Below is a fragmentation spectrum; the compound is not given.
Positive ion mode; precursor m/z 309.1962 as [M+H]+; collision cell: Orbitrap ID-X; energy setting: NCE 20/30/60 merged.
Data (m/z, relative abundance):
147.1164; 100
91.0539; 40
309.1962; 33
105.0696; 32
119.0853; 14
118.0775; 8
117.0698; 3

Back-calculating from [M+H]+, 309.1962 - 1.0073 yields a neutral mass of 308.1889 Da.
Got 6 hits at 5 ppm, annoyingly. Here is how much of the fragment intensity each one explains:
C20H24N2O +0.2 ppm, 100%
C12H26ClFN6 -0.7 ppm, 4%
C10H22F2N8O +1.5 ppm, 55%
C17H25FN2O2 -3.5 ppm, 100%
C15H24F4N2 +4.4 ppm, 0%
Coverage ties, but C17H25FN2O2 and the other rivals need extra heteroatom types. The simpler C20H24N2O is right (+0.2 ppm; RDBE 10).
With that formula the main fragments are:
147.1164 C11H15+, loss of C9H10N2O
119.0853 C9H11+, loss of C11H14N2O
118.0775 C9H10+, loss of C11H15N2O
117.0698 C9H9+, loss of C11H16N2O
105.0696 C8H9+, loss of C12H16N2O
91.0539 C7H7+, loss of C13H18N2O; benzyl/tropylium
Best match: CCC(C)c1ccc(Cn2c(C(C)O)nc3ccccc32)cc1 [C20H24N2O]
